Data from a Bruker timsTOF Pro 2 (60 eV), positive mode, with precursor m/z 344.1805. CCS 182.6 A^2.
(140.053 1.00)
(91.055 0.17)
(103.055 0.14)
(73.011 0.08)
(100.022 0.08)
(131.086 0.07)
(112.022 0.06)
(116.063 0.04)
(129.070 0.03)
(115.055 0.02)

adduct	[M+H]+
formula	C19H25N3OS
fragments	140.053 C7H10NS+, 131.086 C10H11+, 103.055 C8H7+, 100.022 C4H6NS+, 91.055 C7H7+
rdbe	9
smiles	Cc1csc(C(C)(C)NCC(=O)NC2(c3ccccc3)CCC2)n1
